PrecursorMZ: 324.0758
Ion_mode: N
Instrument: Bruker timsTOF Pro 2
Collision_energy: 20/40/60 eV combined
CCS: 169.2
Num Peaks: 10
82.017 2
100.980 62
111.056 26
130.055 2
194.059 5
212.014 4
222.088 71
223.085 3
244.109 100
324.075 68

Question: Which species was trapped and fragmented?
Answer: [M-H]-
Question: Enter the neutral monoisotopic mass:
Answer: 325.0829
Question: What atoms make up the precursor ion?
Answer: C14H15ClN3O4-
Question: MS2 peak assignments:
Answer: 244.109 C13H14N3O2-; 222.088 C10H12N3O3-; 111.056 C5H7N2O-; 100.980 C4H2ClO-
Question: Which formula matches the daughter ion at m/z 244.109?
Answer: C13H14N3O2-
Question: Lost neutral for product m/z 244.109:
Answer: CHClO2
Question: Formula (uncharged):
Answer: C14H16ClN3O4
Question: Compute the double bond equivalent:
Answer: 8
Question: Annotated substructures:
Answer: amide, furan, pyrazole, aryl chloride
Question: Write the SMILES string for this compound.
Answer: CCn1cc(OC2COCC2NC(=O)c2ccoc2Cl)cn1
